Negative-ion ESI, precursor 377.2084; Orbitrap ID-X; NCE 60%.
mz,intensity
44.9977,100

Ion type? [M+HCOO]-. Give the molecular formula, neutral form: C19H28N2O3. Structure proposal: COc1cc(CNC(=O)NC2CCCC23CCOCC3)ccc1C.
